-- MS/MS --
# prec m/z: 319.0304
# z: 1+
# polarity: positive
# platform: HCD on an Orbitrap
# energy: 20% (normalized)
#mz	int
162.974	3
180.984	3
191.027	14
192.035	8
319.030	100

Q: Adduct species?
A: [M+H]+
Q: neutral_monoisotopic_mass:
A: 318.0230
Q: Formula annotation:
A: C15H11ClN2O2S
Q: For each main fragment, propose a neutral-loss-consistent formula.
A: 192.035 C9H8N2OS+; 191.027 C9H7N2OS+
Q: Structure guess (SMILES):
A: O=C(COc1ccc(Cl)cc1)Nc1ccc2ncsc2c1
